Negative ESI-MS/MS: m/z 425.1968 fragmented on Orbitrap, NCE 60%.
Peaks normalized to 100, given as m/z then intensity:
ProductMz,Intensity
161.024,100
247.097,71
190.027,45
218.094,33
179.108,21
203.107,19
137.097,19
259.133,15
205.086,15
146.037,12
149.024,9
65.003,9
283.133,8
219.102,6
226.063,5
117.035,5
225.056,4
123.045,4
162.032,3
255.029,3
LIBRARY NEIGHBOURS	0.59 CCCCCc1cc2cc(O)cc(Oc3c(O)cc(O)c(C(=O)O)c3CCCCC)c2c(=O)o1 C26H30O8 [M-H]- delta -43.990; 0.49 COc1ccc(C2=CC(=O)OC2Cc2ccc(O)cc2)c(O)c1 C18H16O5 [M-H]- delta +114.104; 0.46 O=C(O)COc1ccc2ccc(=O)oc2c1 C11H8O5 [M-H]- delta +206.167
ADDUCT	[M-H]-
NEUTRAL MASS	426.2042
FORMULA	C25H30O6
PRECURSOR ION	C25H29O6-
SMILES	CCCCCc1cc2cc(O)cc(Oc3c(O)cc(O)cc3CCCCC)c2c(=O)o1
